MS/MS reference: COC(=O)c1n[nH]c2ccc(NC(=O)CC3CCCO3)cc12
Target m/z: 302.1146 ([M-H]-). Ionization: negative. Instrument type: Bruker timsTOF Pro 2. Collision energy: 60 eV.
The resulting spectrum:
- ABUNDANT (over 30%): 131.025, 131.048, 189.054
- LESS ABUNDANT (5 to 30%): 77.015, 102.035, 103.030, 103.042, 104.037, 115.029, 129.022, 158.035, 159.044, 160.051, 174.019, 214.086, 216.040
- LOW ABUNDANCE (up to 5%): 129.034, 132.057, 157.028, 203.095
CCS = 174.2
